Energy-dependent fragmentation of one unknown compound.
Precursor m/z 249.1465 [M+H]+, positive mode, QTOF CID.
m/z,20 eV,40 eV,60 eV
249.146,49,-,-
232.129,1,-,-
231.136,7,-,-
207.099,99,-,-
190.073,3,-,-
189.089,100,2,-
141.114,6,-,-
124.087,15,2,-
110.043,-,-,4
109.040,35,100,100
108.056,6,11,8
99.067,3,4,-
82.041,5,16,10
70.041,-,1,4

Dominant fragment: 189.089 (C8H9N6+) at low energy, 109.040 (C5H5N2O+) at high energy.
{"fragments": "207.099 C8H11N6O+, 189.089 C8H9N6+, 124.087 C6H10N3+, 109.040 C5H5N2O+, 108.056 C5H6N3+, 82.041 C3H4N3+", "formula": "C11H16N6O", "smiles": "Cc1cc(C(=O)NCc2ncnn2C(C)C)[nH]n1"}
